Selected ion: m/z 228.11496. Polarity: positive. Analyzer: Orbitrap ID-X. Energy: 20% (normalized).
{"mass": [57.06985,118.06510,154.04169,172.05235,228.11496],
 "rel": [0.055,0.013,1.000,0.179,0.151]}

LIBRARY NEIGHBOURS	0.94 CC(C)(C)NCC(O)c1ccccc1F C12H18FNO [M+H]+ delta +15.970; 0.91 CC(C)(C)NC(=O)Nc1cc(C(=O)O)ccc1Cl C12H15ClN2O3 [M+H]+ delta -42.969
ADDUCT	[M+H]+
CANDIDATE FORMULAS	C12H18ClNO (0.0 ppm), C7H15F2N3O3 (-2.0 ppm), C10H14FN3O2 (+3.0 ppm), C8H19FNO3P (-4.3 ppm); 5 CHNOPSFCl formulas within 5 ppm
FORMULA	C12H18ClNO
FRAGMENTS	172.05235 C8H11ClNO+; 154.04169 C8H9ClN+; 57.06985 C4H9+
NEUTRAL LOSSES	C4H8 (butene) to 172.05235
DIAGNOSTIC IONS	57.06985 = butyl cation
GROUPS	alcohol; secondary amine; benzene ring; aryl chloride
SMILES	OC(CNC(C)(C)C)c1ccccc1Cl
NAME	2-(tert-butylamino)-1-(2-chlorophenyl)ethanol
